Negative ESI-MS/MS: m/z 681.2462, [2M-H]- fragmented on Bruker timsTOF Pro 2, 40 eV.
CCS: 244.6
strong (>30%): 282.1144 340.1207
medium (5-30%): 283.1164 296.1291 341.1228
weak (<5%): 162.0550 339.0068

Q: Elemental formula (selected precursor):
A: C38H37N2O10-
Q: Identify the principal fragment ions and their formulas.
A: 340.1207 C19H18NO5-; 296.1291 C18H18NO3-; 282.1144 C17H16NO3-
Q: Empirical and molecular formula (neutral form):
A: C19H19NO5
Q: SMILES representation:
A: O=C(O)COc1ccc(CCNC(=O)C2Cc3ccccc3O2)cc1
